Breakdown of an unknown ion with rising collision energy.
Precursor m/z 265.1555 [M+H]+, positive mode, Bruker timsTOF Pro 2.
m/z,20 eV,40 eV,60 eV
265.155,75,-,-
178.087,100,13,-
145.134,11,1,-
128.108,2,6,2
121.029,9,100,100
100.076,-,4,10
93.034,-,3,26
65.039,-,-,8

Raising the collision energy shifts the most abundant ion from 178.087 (C10H12NO2+) to 121.029 (C7H5O2+).
fragments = 178.087 C10H12NO2+; 145.134 C7H17N2O+; 121.029 C7H5O2+; 100.076 C5H10NO+; 93.034 C6H5O+
formula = C14H20N2O3
smiles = O=C(NCCCN1CCOCC1)c1ccccc1O
